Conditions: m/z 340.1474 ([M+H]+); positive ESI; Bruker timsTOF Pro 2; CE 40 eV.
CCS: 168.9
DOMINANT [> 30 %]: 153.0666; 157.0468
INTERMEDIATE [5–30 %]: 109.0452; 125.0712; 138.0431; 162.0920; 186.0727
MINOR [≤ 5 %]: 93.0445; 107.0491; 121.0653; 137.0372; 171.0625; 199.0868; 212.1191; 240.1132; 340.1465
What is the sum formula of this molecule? C16H19F2N3O3
Please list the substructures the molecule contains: amide, methoxy, benzene ring, pyrazole
Translate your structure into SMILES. COc1c(C(=O)N(C)Cc2cccc(OC(F)F)c2)c(C)nn1C
Any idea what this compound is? N-{[3-(difluoromethoxy)phenyl]methyl}-5-methoxy-N,1,3-trimethyl-1H-pyrazole-4-carboxamide
